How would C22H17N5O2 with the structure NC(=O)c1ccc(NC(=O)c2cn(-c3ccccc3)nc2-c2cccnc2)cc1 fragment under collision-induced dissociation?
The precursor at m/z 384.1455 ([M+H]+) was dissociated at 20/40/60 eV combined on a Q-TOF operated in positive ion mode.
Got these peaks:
mass/charge = 77.039 104.050 116.050 191.073 192.079 193.079 219.076 220.087 221.081 248.083 367.119 384.146
int = 25 27 25 22 55 29 26 76 26 999 226 428
